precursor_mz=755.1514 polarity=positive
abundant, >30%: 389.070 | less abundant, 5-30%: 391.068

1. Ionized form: [2M+Na]+
2. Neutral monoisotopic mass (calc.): 366.0805
3. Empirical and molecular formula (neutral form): C17H19ClN2O3S
4. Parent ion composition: C34H38Cl2N4NaO6S2+
5. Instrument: Bruker timsTOF Pro 2
6. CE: 40 eV
7. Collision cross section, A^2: 253.6
